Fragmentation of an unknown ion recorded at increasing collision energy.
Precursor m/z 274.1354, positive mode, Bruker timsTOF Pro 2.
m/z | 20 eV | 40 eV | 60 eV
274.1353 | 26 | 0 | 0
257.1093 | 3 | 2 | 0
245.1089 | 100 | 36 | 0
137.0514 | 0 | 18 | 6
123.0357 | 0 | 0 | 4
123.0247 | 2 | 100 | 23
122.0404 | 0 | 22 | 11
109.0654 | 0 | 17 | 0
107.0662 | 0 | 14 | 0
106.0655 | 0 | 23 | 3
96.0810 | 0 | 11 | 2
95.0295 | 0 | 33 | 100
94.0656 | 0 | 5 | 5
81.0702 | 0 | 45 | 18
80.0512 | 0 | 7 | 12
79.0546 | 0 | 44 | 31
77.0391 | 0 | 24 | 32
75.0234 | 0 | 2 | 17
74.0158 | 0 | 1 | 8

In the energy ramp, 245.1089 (C14H14FN2O+) starts as the base peak and 95.0295 (C6H4F+) ends as it.
Question: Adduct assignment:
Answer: [M+H]+
Question: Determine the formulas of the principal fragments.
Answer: 245.1089 C14H14FN2O+, 137.0514 C7H6FN2+, 96.0810 C6H10N+, 95.0295 C6H4F+, 81.0702 C6H9+, 79.0546 C6H7+, 77.0391 C6H5+, 75.0234 C6H3+
Question: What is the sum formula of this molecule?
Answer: C15H16FN3O
Question: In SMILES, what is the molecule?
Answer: c1ccc(-c2nnc(C3CC34CCNCC4)o2)cc1F
